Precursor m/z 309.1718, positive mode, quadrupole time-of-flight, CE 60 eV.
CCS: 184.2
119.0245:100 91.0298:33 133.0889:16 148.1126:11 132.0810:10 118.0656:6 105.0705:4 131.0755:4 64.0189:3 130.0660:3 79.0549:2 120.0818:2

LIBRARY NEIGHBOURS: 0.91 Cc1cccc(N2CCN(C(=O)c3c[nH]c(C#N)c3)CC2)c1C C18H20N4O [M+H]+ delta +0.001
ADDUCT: [M+H]+
CANDIDATE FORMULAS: C18H20N4O (+2.6 ppm), C10H21F5N4O (+3.2 ppm), C10H24N6O3S (+4.8 ppm), C11H17FN10 (+7.6 ppm); 24 CHNOPSFCl formulas within 10 ppm
FORMULA: C18H20N4O
FRAGMENTS: 148.1126 C10H14N+, 133.0889 C9H11N+, 132.0810 C9H10N+, 119.0245 C6H3N2O+, 91.0298 C5H3N2+
SMILES: Cc1ccc(C)c(N2CCN(C(=O)c3c[nH]c(C#N)c3)CC2)c1
